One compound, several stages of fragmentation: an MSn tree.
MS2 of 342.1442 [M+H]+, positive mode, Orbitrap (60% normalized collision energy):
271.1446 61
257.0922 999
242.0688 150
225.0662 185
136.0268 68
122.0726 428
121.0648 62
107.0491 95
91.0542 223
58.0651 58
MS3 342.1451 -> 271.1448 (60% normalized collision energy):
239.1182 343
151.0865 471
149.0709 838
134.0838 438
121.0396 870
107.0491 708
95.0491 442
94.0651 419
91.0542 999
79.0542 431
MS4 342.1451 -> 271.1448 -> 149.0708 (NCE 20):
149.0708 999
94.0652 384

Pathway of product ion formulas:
C18H20N3O4+ -(C2HNO2)-> C16H19N2O2+ -(C8H10O)-> C8H9N2O+
- What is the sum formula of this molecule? C18H19N3O4
- Annotation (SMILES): C1(CC)NC(=O)N(c2ccc(Oc3ccc(C)c(OC)c3)nc2)C1=O
- What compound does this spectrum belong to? AUT1
